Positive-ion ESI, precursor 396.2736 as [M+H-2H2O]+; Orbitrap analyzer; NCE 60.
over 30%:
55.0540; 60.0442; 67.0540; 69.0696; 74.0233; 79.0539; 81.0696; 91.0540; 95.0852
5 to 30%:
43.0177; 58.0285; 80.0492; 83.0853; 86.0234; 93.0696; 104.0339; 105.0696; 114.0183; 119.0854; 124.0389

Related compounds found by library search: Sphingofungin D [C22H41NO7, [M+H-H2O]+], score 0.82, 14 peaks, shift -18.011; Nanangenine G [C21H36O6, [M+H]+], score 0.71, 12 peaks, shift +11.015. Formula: C22H41NO7. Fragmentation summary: 95.0852 C7H11+; 81.0696 C6H9+; 79.0539 C6H7+; 74.0233 C2H4NO2+; 69.0696 C5H9+; 67.0540 C5H7+; 60.0442 C2H6NO+; 55.0540 C4H7+. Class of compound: Fatty acids and conjugates. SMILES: CCCCCCC(O)CCCCCCC=CC(O)C(OC(C)=O)C(O)C(N)C(=O)O. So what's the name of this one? Fumifungin.
